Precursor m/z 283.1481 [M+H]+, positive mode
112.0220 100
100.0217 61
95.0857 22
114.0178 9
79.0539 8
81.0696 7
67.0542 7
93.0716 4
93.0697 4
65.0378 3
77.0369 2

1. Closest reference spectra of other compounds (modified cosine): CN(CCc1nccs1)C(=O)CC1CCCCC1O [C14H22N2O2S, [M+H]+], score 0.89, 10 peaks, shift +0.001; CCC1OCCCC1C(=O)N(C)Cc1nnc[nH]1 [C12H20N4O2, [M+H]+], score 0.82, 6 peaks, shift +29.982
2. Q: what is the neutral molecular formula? C14H22N2O2S
3. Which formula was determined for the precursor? C14H23N2O2S+
4. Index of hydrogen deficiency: 5
5. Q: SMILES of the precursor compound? CN(CCc1nccs1)C(=O)CC1(O)CCCCC1
6. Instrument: Bruker timsTOF Pro 2
7. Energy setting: 60 eV
8. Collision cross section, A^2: 163.9
